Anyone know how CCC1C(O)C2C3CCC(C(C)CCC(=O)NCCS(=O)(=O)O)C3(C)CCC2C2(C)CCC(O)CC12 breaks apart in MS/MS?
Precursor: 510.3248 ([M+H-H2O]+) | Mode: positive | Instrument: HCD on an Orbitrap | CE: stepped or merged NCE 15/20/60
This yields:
# mass,Rel. Int.,Annotation
385.164,1.00,
353.138,0.58,
193.086,0.42,
62.060,0.41,
492.313,0.40,C28H46NO4S+
321.112,0.31,
449.216,0.24,
223.096,0.19,
